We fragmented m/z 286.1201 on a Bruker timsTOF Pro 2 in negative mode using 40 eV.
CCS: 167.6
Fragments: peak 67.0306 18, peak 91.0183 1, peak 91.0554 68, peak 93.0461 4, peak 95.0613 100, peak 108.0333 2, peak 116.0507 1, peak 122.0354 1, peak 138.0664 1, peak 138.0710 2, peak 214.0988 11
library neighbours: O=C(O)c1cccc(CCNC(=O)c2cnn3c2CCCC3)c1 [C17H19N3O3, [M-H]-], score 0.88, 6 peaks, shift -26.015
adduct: [M-H]-
neutral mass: 287.1270
formula: C15H17N3O3
fragments: 214.0988 C12H12N3O-; 95.0613 C5H7N2-; 93.0461 C5H5N2-; 91.0554 C7H7-; 67.0306 C3H3N2-
smiles: c1(C(=O)O)cccc(CCNC(=O)c2cnn(CC)c2)c1
